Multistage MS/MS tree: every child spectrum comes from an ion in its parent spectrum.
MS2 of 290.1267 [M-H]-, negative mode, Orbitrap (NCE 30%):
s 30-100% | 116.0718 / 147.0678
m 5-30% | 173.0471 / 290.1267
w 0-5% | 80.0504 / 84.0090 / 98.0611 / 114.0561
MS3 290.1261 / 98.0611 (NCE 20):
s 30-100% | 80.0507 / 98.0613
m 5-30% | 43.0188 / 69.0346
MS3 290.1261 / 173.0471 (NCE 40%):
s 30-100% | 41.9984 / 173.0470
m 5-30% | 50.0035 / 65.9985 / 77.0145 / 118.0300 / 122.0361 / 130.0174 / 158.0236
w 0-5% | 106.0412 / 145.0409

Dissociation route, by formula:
C13H16N5O3-, minus C8H8N4O2 gives C5H8NO-
C13H16N5O3-, minus C5H11NO2 gives C8H5N4O-
{"formula": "C13H17N5O3", "smiles": "Cc1nc2ccc(NC(=O)N3CC(O)CC3CO)cn2n1", "name": "(2S,4S)-4-hydroxy-2-(hydroxymethyl)-N-{2-methyl-[1,2,4]triazolo[1,5-a]pyridin-6-yl}pyrrolidine-1-carboxamide"}
